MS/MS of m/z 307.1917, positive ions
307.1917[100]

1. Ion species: [M+H]+
2. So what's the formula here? C19H22N4
3. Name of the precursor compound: 4-cyclopropyl-6-{5-phenyl-octahydropyrrolo[3,4-c]pyrrol-2-yl}pyrimidine
4. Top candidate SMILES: C1C2CN(c3cc(C4CC4)ncn3)CC2CN1c1ccccc1
5. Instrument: Orbitrap ID-X
6. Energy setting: NCE 20%
